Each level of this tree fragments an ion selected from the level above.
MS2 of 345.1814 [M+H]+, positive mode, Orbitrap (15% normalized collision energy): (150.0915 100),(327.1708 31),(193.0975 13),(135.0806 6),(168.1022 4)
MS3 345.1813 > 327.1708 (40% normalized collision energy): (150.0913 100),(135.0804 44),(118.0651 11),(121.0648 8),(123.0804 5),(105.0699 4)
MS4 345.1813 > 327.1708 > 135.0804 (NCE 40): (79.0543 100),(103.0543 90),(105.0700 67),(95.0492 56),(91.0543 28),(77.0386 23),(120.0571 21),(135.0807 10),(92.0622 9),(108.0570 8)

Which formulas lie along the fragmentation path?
C19H25N2O4+ -(H2O)-> C19H23N2O3+ -(C10H12N2O2)-> C9H11O+
Formula	C19H24N2O4
Smiles	COc1cccc(C(O)CNC(=O)NC(C)c2cccc(OC)c2)c1
